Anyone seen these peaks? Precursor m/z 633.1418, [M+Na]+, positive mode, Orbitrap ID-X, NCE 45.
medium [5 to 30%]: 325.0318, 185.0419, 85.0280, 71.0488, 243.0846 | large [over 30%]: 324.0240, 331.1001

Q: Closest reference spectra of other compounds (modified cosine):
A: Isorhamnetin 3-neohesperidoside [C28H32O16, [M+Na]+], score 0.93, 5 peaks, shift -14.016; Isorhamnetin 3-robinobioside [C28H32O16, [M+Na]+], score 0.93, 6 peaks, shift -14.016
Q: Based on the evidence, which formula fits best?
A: C27H30O16
Q: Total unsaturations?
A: 13
Q: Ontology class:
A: Phenylpropanoids and polyketides > Flavonoids > Flavonoid glycosides
Q: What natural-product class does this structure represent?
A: Shikimates and Phenylpropanoids; Flavonoids
Q: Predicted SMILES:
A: CC1OC(OCC2OC(Oc3c(-c4ccc(O)c(O)c4)oc4cc(O)cc(O)c4c3=O)C(O)C(O)C2O)C(O)C(O)C1O
